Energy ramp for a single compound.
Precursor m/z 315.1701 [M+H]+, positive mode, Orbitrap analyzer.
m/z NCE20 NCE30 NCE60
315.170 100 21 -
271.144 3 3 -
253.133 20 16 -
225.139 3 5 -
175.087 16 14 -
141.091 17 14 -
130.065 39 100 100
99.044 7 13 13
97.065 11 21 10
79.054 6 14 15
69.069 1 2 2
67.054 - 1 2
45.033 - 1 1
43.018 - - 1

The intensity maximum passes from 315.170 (C18H23N2O3+) at low energy to 130.065 (C9H8N+) at high energy.
Question: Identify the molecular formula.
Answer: C18H22N2O3
Question: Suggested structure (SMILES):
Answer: O=C(Cn1ccc2ccccc21)NC1CCC2OCCOC2C1
